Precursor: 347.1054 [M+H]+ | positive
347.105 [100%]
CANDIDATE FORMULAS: C15H20FO6P (-0.1 ppm), C20H15ClN4 (-1.2 ppm), C18H19O5P (+3.2 ppm), C21H10N6 (+4.1 ppm), C17H15FN2O5 (+4.7 ppm); 47 CHNOPSFCl formulas within 5 ppm
FORMULA: C20H15ClN4
INSTRUMENT: Orbitrap ID-X
COLLISION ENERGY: 20% (normalized)
